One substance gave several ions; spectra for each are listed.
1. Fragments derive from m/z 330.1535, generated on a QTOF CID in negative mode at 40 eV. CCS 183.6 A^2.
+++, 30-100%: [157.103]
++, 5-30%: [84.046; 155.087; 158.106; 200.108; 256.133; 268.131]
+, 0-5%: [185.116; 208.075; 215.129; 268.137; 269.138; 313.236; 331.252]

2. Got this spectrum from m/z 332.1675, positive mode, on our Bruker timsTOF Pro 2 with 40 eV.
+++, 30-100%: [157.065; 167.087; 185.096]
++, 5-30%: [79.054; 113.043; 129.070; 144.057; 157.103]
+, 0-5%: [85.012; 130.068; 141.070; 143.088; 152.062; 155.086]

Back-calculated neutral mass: 331.1608 from 330.1535 as [M-H]-; 331.1602 from 332.1675 as [M+H]+.
1. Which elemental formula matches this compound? C19H25NO2S
2. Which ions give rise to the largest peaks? from the [M+H]+ precursor, 185.096 C13H13O+; 167.087 C13H11+; 157.065 C11H9O+; 129.070 C10H9+; 113.043 C6H9S+
3. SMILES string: O=C(NCC1(O)CCSCC1)C1CC12CCCc1ccccc12
4. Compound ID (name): N-[(4-hydroxythian-4-yl)methyl]-3',4'-dihydro-2'H-spiro[cyclopropane-1,1'-naphthalene]-3-carboxamide
